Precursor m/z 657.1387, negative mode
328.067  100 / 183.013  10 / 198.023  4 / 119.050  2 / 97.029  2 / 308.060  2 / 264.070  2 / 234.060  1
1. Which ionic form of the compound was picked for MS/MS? [2M-H]-
2. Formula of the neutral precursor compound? C14H16FNO5S
3. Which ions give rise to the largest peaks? 198.023 C8H8NO3S-; 183.013 C8H7O3S-
4. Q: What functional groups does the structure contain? carboxylic acid, sulfonamide, benzene ring, pyrrolidine
5. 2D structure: N1(S(=O)(=O)c2cccc3c2OCC3)CCC(C(F)C(=O)O)C1
6. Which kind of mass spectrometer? Bruker timsTOF Pro 2
7. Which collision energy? 20/40/60 eV combined
8. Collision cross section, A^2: 229.5
